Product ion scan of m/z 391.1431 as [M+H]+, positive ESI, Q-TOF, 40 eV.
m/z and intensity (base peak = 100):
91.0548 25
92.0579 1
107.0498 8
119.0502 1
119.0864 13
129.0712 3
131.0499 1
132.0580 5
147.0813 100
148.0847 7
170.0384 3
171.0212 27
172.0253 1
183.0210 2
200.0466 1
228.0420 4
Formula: C20H23ClN2O4
Smiles: COc1cc(CNC2CCCOc3ccccc32)cc(Cl)c1OCC(N)=O
Name: 2-(2-chloro-6-methoxy-4-{[(2,3,4,5-tetrahydro-1-benzoxepin-5-yl)amino]methyl}phenoxy)acetamide
